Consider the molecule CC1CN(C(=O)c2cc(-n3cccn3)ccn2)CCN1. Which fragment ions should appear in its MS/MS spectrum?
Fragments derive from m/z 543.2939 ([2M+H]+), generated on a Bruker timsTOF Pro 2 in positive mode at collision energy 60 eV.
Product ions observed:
(144.056, 57) <C8H6N3+>, (171.067, 31) <C9H7N4+>, (172.051, 12) <C9H6N3O+>, (215.092, 100) <C11H11N4O+>, (229.106, 6) <C12H13N4O+>, (254.142, 18) <C14H16N5+>
Collision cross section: 241.6
